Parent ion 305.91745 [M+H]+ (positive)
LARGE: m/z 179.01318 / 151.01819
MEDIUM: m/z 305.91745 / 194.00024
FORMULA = C9H5ClINO
NEUTRAL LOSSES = I (an iodine radical) to 179.01318
SMILES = Oc1c(I)cc(Cl)c2cccnc12
NAME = clioquinol
INSTRUMENT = Orbitrap ID-X
COLLISION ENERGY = NCE 45
